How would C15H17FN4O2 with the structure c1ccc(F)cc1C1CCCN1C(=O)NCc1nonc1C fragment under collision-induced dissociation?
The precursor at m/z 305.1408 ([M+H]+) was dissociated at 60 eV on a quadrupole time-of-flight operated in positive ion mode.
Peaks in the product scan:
strong (>30%): 109.045 [C7H6F+]
medium (5-30%): 127.055 128.062 129.070 [C10H9+] 133.046 [C9H6F+] 134.053 [C9H7F+] 147.061 [C10H8F+] 149.077 [C10H10F+]
weak (<5%): 83.030 101.039 121.045 [C8H6F+] 146.053 [C10H7F+]
